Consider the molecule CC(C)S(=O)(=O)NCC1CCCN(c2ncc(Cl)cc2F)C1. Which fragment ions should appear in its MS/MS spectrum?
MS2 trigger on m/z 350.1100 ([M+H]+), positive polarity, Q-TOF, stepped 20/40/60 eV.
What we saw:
129.986,0.026
147.012,0.027
159.012,0.096
173.028,0.501
185.028,0.029
199.044,0.024
211.044,0.067
213.059,0.026
225.060,0.021
226.067,0.027
227.075,0.158
350.110,1.000
